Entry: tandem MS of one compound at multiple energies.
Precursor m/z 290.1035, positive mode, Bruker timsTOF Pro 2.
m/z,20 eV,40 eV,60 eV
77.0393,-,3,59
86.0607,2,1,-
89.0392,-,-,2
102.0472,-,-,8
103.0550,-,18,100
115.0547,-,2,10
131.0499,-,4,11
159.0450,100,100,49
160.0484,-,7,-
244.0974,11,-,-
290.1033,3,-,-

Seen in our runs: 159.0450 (C10H7O2+) tops the low-energy scan, 103.0550 (C8H7+) tops the high-energy scan.
Question: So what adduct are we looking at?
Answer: [M+H]+
Question: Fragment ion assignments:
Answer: 244.0974 C14H14NO3+, 159.0450 C10H7O2+, 131.0499 C9H7O+, 103.0550 C8H7+, 77.0393 C6H5+
Question: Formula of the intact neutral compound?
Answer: C15H15NO5
Question: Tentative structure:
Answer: Cc1c(C(=O)N2CCOCC2C(=O)O)oc2ccccc12
